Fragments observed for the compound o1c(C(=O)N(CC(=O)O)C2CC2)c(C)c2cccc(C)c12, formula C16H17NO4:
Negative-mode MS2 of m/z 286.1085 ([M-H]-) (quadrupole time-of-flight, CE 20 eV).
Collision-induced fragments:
weak [≤ 5 %]: 80.0510 [C5H6N-]	96.0450 [C5H6NO-]	108.0445 [C6H6NO-]	117.0721 [C9H9-]	133.0659 [C9H9O-]	147.0820 [C10H11O-]	183.0806	202.0880 [C12H12NO2-]	214.0872 [C13H12NO2-]	224.1089 [C15H14NO-]
medium [5–30 %]: 145.0658 [C10H9O-]	159.0815	187.0757 [C12H11O2-]	187.1126
strong [> 30 %]: 107.0498	186.0683 [C12H10O2-]	212.1076 [C14H14NO-]	214.1233 [C14H16NO-]	242.1183 [C15H16NO2-]	286.1081 [C16H16NO4-]
CCS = 172.2
